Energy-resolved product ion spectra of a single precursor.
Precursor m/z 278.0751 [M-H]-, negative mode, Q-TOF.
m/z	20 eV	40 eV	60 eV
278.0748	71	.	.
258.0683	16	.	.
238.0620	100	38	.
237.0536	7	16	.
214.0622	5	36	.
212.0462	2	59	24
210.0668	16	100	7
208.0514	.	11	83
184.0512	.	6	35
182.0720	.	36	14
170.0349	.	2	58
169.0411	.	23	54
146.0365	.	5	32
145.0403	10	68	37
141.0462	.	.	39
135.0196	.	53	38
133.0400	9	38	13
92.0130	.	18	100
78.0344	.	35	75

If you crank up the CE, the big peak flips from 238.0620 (C13H8N3O2-) to 92.0130 (C5H2NO-).
{"fragments": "258.0683 C13H9FN3O2-; 238.0620 C13H8N3O2-; 214.0622 C11H8N3O2-; 212.0462 C11H6N3O2-; 210.0668 C12H8N3O-; 208.0514 C12H6N3O-; 184.0512 C10H6N3O-; 182.0720 C11H8N3-", "formula": "C13H11F2N3O2", "smiles": "C(=O)(Nc1cccc(OCC(F)F)n1)c1ccncc1", "name": "N-[6-(2,2-difluoroethoxy)pyridin-2-yl]pyridine-4-carboxamide"}
